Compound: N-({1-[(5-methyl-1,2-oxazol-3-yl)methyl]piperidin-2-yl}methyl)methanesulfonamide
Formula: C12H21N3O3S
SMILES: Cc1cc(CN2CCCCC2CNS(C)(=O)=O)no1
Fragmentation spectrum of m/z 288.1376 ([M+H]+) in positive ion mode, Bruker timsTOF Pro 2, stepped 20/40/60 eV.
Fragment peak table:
m/z 79.0543/55  81.0699/65  82.0652/48  84.0809/250  94.0651/31  96.0809/82  98.0966/84  110.0966/104  122.0274/47  125.1076/49  126.1149/36  127.1233/87  193.1342/43  205.1013/898  207.0984/58  288.1382/999
CCS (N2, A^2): 161.1
